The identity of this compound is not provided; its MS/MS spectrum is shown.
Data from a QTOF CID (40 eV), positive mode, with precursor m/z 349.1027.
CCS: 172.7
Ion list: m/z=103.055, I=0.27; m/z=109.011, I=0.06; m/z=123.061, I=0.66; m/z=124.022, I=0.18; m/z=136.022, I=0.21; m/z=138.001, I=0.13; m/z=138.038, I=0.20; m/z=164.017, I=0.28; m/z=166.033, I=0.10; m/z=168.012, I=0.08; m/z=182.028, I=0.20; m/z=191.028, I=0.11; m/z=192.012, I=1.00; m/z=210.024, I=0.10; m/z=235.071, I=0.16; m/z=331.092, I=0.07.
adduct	[M+H]+
formula	C17H17FN2O3S
groups	carboxylic acid; lactam; benzene ring; thiazole; aryl fluoride
smiles	O=C(O)C1CCC(=O)N(CCc2cccc(F)c2)C1c1cscn1
name	1-[2-(3-fluorophenyl)ethyl]-6-oxo-2-(1,3-thiazol-4-yl)piperidine-3-carboxylic acid
